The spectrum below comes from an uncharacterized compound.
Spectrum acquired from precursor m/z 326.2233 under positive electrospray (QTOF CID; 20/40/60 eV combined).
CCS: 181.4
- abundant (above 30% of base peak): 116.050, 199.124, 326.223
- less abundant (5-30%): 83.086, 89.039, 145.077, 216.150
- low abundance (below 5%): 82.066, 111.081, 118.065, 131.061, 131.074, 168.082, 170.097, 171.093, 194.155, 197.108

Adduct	[M+H]+
Neutral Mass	325.2154
Precursor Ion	C20H28N3O+
Fragments	216.150 C13H18N3+, 199.124 C13H15N2+, 145.077 C9H9N2+, 116.050 C8H6N+, 83.086 C6H11+
Formula	C20H27N3O
Rdbe	9
Groups	amide, tertiary amine, nitrile, benzene ring, piperidine
Smiles	c1ccc(C#N)c(CN2CCC(NC(=O)CC3CCCC3)CC2)c1
